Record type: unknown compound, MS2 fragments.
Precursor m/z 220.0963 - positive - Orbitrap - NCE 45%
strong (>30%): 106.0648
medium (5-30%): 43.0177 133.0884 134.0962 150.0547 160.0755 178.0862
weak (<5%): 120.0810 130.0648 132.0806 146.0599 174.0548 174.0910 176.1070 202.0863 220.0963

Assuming [M+H]+, subtracting the adduct gives 220.0963 - 1.0073 = 219.0890 Da for the neutral.
Neutral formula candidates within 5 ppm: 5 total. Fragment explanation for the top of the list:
C10H15F2NS -1.4 ppm, 69%
C6H14N5O2P +2.3 ppm, 45%
C12H13NO3 -2.4 ppm, 99%
Flag: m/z 150.0547 has no C10H15F2NS-derived formula; C12H13NO3 gives C8H8NO2+.
Most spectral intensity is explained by C12H13NO3; it sits at -2.4 ppm with RDBE 7.
Peak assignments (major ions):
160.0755 C10H10NO+, loss of C2H4O2
150.0547 C8H8NO2+, loss of C4H6O
134.0962 C9H12N+, loss of C3H2O3
106.0648 C7H8N+, loss of C5H6O3
43.0177 C2H3O+, loss of C10H11NO2
Assigned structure CC(=O)N1CCCc2cc(C(=O)O)ccc21; molecular formula C12H13NO3.
